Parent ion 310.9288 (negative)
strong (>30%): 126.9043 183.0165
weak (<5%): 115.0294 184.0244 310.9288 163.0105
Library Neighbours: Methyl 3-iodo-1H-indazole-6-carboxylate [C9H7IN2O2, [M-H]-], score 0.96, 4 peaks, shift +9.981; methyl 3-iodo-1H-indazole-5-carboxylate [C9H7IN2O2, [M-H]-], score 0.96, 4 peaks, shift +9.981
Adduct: [M-H]-
Formula: C8H4F3IN2
Smiles: c1(I)[nH]nc2cc(C(F)(F)F)ccc12
Instrument: Orbitrap ID-X
Collision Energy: 60% (normalized)
